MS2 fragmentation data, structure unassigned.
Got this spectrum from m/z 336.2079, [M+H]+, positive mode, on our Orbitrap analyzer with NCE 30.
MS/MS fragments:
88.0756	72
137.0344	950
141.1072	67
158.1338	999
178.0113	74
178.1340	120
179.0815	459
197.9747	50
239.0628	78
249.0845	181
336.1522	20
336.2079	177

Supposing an [M+H]+ ion, M works out to 336.2079 - 1.0073 = 335.2006 Da.
Q: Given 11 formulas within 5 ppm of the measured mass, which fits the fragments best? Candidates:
C18H26FN3O2 -0.8 ppm, 87%
C13H27ClFN7 +1.7 ppm, 35%
C11H26FN9S -2.9 ppm, 39%
C11H23F2N9O +3.8 ppm, 41%
C15H27F2N3O3 -4.3 ppm, 37%
Peak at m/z 137.0344: consistent with C6H5N2O2+ from C18H26FN3O2, impossible for C11H23F2N9O.
C18H26FN3O2 explains the most fragment signal, so it is taken as the formula (-0.8 ppm, 7 rings plus double bonds).
Consistent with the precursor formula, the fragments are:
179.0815 C9H11N2O2+, loss of C9H16FN
178.1340 C10H16N3+, loss of C8H11FO2
158.1338 C9H17FN+, loss of C9H10N2O2
141.1072 C9H14F+, loss of C9H13N3O2
137.0344 C6H5N2O2+, loss of C12H22FN
Matched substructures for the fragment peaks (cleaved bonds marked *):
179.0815 *C(=O)Nc1ccncc1OC(C)C
158.1338 *N1C2CCC1CC(CCF)C2
141.1072 *C1CCC(*)CC(CCF)C1
137.0344 *Oc1cnccc1NC(*)=O
The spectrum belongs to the C18H26FN3O2 compound CC(C)Oc1cnccc1NC(=O)N1C2CCC1CC(CCF)C2.
